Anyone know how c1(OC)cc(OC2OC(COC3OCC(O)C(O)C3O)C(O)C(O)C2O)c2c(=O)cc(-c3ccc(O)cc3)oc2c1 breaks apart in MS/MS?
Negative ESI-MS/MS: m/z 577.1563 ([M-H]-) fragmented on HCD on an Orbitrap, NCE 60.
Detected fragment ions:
mz = [165.0182, 240.0420, 268.0366, 282.0518, 283.0601];
intensity = [5, 6, 59, 3, 100];
assignment = ["", "C14H8O4-", "C15H8O5-", "C16H10O5-", "C16H11O5-"]
